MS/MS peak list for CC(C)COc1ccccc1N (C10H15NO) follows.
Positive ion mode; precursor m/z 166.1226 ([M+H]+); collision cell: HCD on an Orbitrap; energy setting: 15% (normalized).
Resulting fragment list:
{57.0696, 40} [C4H9+]
{110.0597, 100} [C6H8NO+]
{166.1227, 19} [C10H16NO+]
